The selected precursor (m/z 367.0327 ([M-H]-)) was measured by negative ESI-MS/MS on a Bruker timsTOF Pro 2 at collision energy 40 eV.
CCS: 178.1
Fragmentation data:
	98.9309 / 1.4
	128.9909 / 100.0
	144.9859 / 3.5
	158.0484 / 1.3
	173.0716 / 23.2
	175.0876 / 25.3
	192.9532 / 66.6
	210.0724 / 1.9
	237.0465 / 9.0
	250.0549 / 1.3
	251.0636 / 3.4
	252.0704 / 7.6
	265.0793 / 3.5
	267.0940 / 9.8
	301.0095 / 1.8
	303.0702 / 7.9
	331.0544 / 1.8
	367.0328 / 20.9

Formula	C16H14ClFN2O3S
Smiles	CN1CCc2c(NS(=O)(=O)c3cc(F)ccc3Cl)cccc2C1=O
